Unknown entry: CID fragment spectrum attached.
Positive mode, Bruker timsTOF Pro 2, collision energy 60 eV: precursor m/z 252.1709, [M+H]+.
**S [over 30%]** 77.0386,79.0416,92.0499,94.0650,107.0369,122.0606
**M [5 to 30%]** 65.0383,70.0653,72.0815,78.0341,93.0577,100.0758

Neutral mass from [M+H]+: 252.1709 - 1.0073 = 251.1636 Da.
We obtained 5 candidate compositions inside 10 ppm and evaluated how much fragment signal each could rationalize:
C13H21N3O2 +1.0 ppm, 100%
C10H22FN3O3 -3.6 ppm, 8%
C8H22ClN7 +4.4 ppm, 35%
C11H26NO3P -5.6 ppm, 8%
The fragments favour C13H21N3O2 (+1.0 ppm; RDBE 5).
Fragment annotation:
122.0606 C7H8NO+, loss of C6H14N2O
107.0369 C6H5NO+, loss of C7H17N2O
94.0650 C6H8N+, loss of C7H14N2O2
79.0416 C5H5N+, loss of C8H17N2O2
77.0386 C6H5+, loss of C7H17N3O2
Candidate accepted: COc1cccc(CNCC2CN(C)CCO2)n1, C13H21N3O2.
